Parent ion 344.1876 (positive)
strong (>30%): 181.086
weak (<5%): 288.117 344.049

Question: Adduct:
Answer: [M+H]+
Question: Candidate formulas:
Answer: C14H27F2NO6 (-0.9 ppm), C12H30ClN5O2S (-1.6 ppm), C21H21N5 (+1.8 ppm), C15H23F2N5O2 (-4.8 ppm); 19 CHNOPSFCl formulas within 5 ppm
Question: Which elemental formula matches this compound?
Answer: C21H21N5
Question: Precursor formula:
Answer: C21H22N5+
Question: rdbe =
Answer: 14
Question: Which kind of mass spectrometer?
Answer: Orbitrap ID-X
Question: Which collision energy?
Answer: NCE 15
